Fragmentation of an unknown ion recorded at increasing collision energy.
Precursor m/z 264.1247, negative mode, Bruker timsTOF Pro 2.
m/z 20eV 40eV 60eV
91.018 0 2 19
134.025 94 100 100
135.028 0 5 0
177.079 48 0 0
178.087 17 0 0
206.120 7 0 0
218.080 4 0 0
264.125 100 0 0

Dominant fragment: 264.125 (C14H18NO4-) at low energy, 134.025 (C7H4NO2-) at high energy.
adduct: [M-H]-
fragments: 178.087 C10H12NO2-, 177.079 C10H11NO2-, 134.025 C7H4NO2-, 91.018 C6H3O-
formula: C14H19NO4
smiles: CCOC(=O)COc1cccc(NC(=O)C(C)C)c1
